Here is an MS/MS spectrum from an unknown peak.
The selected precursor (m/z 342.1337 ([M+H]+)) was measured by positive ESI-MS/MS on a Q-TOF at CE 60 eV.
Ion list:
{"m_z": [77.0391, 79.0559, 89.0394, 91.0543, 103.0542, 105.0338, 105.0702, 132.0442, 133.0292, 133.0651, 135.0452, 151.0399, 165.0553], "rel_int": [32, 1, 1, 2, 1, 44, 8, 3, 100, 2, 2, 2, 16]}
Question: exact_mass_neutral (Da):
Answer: 341.1263
Question: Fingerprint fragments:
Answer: 135.0452 = methylenedioxybenzyl or methoxybenzoyl, 105.0338 = benzoyl, 91.0543 = benzyl/tropylium, 77.0391 = phenyl
Question: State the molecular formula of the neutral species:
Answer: C19H19NO5
Question: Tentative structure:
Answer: COc1ccc(CNC(=O)C2COc3ccccc3C2)cc1C(=O)O
